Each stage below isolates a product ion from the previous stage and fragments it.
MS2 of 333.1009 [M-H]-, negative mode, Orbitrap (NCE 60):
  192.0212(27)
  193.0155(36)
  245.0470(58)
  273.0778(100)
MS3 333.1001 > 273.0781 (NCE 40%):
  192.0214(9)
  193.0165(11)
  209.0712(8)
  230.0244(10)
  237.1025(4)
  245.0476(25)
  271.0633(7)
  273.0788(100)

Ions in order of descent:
C17H18ClN2O3- -(C2H4O2)-> C15H14ClN2O-
Formula: C17H19ClN2O3
Chemotaxonomic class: Quinolines and derivatives / Quinolones and derivatives
Structural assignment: COC(=O)c1c(NC2CCCCC2)c2cccc(Cl)c2[nH]c1=O
Can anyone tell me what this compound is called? METHYL 8-CHLORO-4-(CYCLOHEXYLAMINO)-2-OXO-1,2-DIHYDROQUINOLINE-3-CARBOXYLATE
